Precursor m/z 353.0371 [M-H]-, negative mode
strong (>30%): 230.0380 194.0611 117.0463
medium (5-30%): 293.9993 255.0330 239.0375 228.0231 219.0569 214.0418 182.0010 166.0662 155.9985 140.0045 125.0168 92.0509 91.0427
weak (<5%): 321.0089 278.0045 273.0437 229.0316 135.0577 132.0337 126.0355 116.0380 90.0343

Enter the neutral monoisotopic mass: 354.0441
Formula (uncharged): C15H15ClN2O4S
Total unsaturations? 9
Assigned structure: O=S(=O)(Nc1ccccc1C(N)=O)c1cc(Cl)c(C)cc1OC
Instrument: Bruker timsTOF Pro 2
Which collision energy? 60 eV
CCS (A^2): 174.8
